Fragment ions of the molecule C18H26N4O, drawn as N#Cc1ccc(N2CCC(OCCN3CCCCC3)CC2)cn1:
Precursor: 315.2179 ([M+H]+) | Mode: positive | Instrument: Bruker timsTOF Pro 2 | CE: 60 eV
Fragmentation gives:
[186.1033,146] [171.0785,112] [170.0717,180] [158.0725,262] [157.0659,160] [156.0561,107] [144.0584,309] [132.0563,698] [131.0607,113] [130.0406,757] [117.0453,93] [112.1127,627] [105.0453,300] [103.0296,1000] [84.0815,117] [76.0193,80]
